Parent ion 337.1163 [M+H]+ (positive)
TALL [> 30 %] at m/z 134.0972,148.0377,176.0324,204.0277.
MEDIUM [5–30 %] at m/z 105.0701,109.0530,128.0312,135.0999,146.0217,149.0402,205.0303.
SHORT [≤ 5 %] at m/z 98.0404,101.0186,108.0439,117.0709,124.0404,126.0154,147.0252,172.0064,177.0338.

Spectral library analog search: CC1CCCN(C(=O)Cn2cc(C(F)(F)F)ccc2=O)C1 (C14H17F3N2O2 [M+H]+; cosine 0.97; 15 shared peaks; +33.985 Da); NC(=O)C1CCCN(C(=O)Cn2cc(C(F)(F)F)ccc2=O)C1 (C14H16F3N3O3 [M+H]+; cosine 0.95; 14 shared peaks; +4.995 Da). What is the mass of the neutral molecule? 336.1086. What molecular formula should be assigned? C17H15F3N2O2. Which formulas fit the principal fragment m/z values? 204.0277 C8H5F3NO2+, 176.0324 C7H5F3NO+, 148.0377 C6H5F3N+, 146.0217 C6H3F3N+, 128.0312 C6H4F2N+, 105.0701 C8H9+. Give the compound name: 1-[2-oxo-2-(1,2,3,4-tetrahydroisoquinolin-2-yl)ethyl]-5-(trifluoromethyl)-1,2-dihydropyridin-2-one. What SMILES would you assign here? O=C(Cn1cc(C(F)(F)F)ccc1=O)N1CCc2ccccc2C1. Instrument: Bruker timsTOF Pro 2. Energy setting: 20/40/60 eV combined. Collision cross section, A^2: 172.7.
